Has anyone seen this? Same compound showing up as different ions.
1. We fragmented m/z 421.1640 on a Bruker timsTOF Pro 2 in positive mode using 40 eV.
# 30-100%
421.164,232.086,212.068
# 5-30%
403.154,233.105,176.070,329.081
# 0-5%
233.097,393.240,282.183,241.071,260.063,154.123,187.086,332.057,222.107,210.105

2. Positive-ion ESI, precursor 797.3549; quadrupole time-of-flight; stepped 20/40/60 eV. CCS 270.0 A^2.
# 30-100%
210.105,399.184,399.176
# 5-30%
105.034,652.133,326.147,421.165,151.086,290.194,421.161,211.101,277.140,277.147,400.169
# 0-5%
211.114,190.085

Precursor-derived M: 398.1748 from 421.1640 as [M+Na]+, 398.1738 from 797.3549 as [2M+H]+.
formula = C24H22N4O2
fragments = from the [2M+H]+ precursor, 277.147 C17H17N4+, 190.085 C11H12NO2+, 105.034 C7H5O+
smiles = c12ccccc1nc(-c1ccccc1NC(=O)CCCNC(=O)c1ccccc1)[nH]2
name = N-[2-(1H-1,3-benzodiazol-2-yl)phenyl]-4-(phenylformamido)butanamide
